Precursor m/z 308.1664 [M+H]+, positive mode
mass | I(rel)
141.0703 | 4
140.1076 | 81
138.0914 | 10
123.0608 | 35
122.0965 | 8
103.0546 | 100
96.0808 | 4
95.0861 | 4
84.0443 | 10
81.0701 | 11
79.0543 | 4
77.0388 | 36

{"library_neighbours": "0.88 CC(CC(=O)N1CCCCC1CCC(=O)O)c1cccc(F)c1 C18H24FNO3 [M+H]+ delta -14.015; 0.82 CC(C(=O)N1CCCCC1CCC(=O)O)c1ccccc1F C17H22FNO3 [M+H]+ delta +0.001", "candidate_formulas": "C17H22FNO3 (+2.4 ppm), C17H25NO2S (-4.8 ppm), C12H20F3N5O (-9.3 ppm); 21 CHNOPSFCl formulas within 10 ppm", "formula": "C17H22FNO3", "precursor_ion": "C17H23FNO3+", "fragments": "140.1076 C8H14NO+; 123.0608 C8H8F+; 103.0546 C8H7+; 81.0701 C6H9+; 77.0388 C6H5+", "smiles": "C1(CCC(=O)O)CCCCN1C(=O)C(C)c1cccc(F)c1", "instrument": "Bruker timsTOF Pro 2", "collision_energy": "60 eV", "ccs": "169.4"}
